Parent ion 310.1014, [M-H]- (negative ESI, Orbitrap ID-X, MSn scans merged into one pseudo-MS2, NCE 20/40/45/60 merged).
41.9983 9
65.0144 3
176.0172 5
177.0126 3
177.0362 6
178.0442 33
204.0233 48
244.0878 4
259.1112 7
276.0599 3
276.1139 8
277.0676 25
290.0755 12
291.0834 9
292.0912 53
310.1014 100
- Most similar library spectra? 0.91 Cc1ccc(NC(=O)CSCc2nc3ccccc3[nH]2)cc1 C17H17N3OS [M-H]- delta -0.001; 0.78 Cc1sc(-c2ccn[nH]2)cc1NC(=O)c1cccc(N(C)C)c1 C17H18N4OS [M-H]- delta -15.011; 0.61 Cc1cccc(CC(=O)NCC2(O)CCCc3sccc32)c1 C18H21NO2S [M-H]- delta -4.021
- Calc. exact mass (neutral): 311.1092
- Formula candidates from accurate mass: C16H19ClFNO2 (-0.5 ppm), C9H18F5N3OS (-1.3 ppm), C17H17N3OS (-1.8 ppm), C11H20Cl2FN5 (+2.2 ppm); 19 CHNOPSFCl formulas within 5 ppm
- Formula: C17H17N3OS
- What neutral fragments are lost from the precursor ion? H2O (water) to 292.0912
- Which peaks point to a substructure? 41.9983 = cyanate
- Proper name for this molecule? 4-ETHYL-N-[2-METHYL-5-(1H-PYRAZOL-5-YL)THIOPHEN-3-YL]BENZAMIDE
- Write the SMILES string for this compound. CCc1ccc(C(=O)Nc2cc(-c3ccn[nH]3)sc2C)cc1
